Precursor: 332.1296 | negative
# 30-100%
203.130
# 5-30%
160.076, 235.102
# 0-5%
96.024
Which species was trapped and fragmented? [M-H]-. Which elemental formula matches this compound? C14H19N7OS. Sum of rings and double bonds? 9. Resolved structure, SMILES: CCCCc1c(C)nc2nc(SCc3nc(=O)[nH][nH]3)nn2c1C. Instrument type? Bruker timsTOF Pro 2. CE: 40 eV. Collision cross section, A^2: 184.0.
